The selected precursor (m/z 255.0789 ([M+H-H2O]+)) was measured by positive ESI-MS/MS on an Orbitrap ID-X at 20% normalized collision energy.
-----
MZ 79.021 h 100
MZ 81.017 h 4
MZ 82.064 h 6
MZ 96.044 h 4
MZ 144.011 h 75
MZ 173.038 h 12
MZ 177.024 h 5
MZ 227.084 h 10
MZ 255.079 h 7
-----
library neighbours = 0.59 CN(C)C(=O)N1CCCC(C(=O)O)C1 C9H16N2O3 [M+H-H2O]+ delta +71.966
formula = C11H16N2O4S
fragments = 227.084 C10H15N2O2S+, 173.038 C6H9N2O2S+, 144.011 C5H6NO2S+, 96.044 C5H6NO+, 82.064 C5H8N+
rdbe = 5
groups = carboxylic acid, sulfonamide, piperidine
smiles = Cn1ccc(S(=O)(=O)N2CCC(C(=O)O)CC2)c1
